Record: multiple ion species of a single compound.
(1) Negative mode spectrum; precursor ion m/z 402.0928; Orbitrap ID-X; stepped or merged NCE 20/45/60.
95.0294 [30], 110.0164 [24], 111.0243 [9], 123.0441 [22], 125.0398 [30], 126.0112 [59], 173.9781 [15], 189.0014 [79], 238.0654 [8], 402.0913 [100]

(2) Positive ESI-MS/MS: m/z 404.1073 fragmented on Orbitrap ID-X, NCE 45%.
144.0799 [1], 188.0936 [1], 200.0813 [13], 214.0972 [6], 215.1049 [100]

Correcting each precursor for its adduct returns 403.1001 from 402.0928 as [M-H]-; 403.1000 from 404.1073 as [M+H]+.
- Deduce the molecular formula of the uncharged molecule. C19H18FN3O4S
- Assign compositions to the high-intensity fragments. from the [M+H]+ precursor, 214.0972 C12H12N3O+; 200.0813 C11H10N3O+
- Inferred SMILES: COc1ccc(-c2ccc(C)c(NS(=O)(=O)c3ccc(OC)c(F)c3)c2)nn1
